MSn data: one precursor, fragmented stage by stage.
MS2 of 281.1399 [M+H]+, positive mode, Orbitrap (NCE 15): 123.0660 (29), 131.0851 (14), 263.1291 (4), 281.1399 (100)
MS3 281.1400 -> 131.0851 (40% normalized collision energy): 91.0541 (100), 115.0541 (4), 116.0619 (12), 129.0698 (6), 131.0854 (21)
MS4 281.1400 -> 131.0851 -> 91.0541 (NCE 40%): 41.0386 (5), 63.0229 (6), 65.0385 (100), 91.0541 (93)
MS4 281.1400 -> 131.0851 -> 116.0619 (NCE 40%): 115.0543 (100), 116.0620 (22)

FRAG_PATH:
C16H17N4O+ -(C6H6N4O)-> C10H11+ -(C3H4)-> C7H7+
C16H17N4O+ -(C6H6N4O)-> C10H11+ -(CH3)-> C9H8+
formula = C16H16N4O
smiles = Cn1cc(C#N)c(NC(=O)C2CCc3ccccc3C2)n1
